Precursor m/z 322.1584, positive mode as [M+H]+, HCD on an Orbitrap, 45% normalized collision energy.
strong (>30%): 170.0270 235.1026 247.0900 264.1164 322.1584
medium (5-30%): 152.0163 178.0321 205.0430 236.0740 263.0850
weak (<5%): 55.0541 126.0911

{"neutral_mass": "321.1511", "formula": "C16H23N3O2S", "groups": "thiophene; pyrimidine", "smiles": "c1(CCCCC)nc2sc3c(c2c(=O)n1N)CC(C)(C)OC3"}
